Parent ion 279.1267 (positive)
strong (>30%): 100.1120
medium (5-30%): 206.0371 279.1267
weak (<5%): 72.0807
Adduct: [M+H]+
Formula: C15H19ClN2O
Fragments: 206.0371 C11H9ClNO+, 100.1120 C6H14N+
Rdbe: 7
Smiles: CCN(CC)CCOc1ccc(Cl)c2cccnc12
Name: 2-((5-Chloroquinolin-8-yl)oxy)-N,N-diethylethan-1-amine
Instrument: Orbitrap ID-X
Collision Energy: NCE 20%
